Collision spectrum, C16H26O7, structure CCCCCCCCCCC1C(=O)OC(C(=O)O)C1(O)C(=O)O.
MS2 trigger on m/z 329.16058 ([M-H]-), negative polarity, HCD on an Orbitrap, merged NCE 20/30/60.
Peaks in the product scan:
329.15852 524 C16H25O7-
267.15878 999 C15H23O4-
223.16939 498 C14H23O2-
213.18529 144 C13H25O2-
197.19042 207 C13H25O-
179.18011 266
177.16449 109 C13H21-
155.14387 130 C10H19O-
